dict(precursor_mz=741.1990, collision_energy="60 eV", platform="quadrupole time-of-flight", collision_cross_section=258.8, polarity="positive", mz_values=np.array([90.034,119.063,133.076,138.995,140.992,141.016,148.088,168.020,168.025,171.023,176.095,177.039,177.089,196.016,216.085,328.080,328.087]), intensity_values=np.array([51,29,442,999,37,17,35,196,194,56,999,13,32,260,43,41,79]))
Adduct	[2M+H]+
Formula	C17H15ClN6O2
Fragments	196.016 C9H7ClNO2+, 138.995 C7H4ClO+, 133.076 C8H9N2+, 90.034 C6H4N+
Rdbe	13
Smiles	c1(Cl)cccc(C(=O)NCC(=O)Nc2cccc(-c3nnnn3C)c2)c1
